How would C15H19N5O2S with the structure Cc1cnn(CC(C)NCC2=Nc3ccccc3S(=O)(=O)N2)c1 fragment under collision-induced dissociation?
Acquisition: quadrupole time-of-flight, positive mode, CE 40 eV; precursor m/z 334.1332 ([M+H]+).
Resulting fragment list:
m/z 70.0659 I 98; m/z 83.0611 I 34; m/z 92.0501 I 60; m/z 95.0610 I 24; m/z 108.0448 I 25; m/z 123.0922 I 51; m/z 152.1189 I 49; m/z 156.0119 I 32; m/z 183.0228 I 100; m/z 186.1031 I 13; m/z 223.0541 I 14; m/z 252.0804 I 29
CCS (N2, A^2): 175.7
